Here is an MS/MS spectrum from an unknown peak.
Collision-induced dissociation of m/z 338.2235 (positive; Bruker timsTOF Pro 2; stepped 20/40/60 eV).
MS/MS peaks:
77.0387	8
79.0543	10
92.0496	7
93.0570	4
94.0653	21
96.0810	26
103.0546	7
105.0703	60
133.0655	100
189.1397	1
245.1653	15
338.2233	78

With [M+H]+ as the ion type, we get M = 338.2235 - 1.0073 = 337.2162.
The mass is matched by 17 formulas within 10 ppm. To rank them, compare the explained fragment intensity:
C18H28FN3O2 -1.0 ppm, 100%
C21H27N3O +2.4 ppm, 100%
C18H31N3OS -7.6 ppm, 100%
Equal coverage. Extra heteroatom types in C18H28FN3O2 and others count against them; C21H27N3O stands (+2.4 ppm, RDBE 10).
Diagnostic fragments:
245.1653 C15H21N2O+, loss of C6H7N
133.0655 C9H9O+, loss of C12H19N3
105.0703 C8H9+, loss of C13H19N3O
96.0810 C6H10N+, loss of C15H18N2O
94.0653 C6H8N+, loss of C15H20N2O
79.0543 C6H7+, loss of C15H21N3O
77.0387 C6H5+, loss of C15H23N3O; phenyl
Bond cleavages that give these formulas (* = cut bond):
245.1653 *N1CCCC(CNC(=O)c2c(C)cccc2C)C1
133.0655 *C(=O)c1c(C)cccc1C
105.0703 *c1c(C)cccc1C
94.0653 *Cc1cccnc1
Answer: C21H27N3O, Cc1cccc(C)c1C(=O)NCC1CCCN(Cc2cccnc2)C1
